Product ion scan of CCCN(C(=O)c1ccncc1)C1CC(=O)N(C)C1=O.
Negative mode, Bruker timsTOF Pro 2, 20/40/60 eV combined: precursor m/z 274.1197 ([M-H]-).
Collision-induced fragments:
125.036 | 100; 231.065 | 90; 274.121 | 15; 217.097 | 11; 246.127 | 5; 215.053 | 5; 132.032 | 4; 189.070 | 4
